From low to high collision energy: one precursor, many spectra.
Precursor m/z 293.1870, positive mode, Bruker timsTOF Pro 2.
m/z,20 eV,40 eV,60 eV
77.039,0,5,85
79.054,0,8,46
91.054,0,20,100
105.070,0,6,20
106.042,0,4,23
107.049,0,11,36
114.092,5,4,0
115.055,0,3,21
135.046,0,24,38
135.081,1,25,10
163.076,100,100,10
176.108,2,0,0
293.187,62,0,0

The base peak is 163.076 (C10H11O2+) when the collision energy is low and 91.054 (C7H7+) when it is high.
Which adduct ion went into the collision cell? [M+H]+. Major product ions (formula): 163.076 C10H11O2+, 135.081 C9H11O+, 135.046 C8H7O2+, 115.055 C9H7+, 107.049 C7H7O+, 106.042 C7H6O+, 105.070 C8H9+, 91.054 C7H7+. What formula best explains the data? C16H24N2O3. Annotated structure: c1cc(C(=O)NCC2CN(C)CCO2)cc(OCC)c1C.
